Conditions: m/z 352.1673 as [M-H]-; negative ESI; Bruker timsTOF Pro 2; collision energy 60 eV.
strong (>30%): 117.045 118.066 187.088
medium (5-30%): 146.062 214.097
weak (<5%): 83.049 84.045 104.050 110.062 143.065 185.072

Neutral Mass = 353.1739
Formula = C20H23N3O3
Smiles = c1cc(NC(=O)C2CCCN2C(=O)C2CC2)ccc1-c1nc(C)c(C)o1
Name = 1-cyclopropanecarbonyl-N-[4-(4,5-dimethyl-1,3-oxazol-2-yl)phenyl]pyrrolidine-2-carboxamide
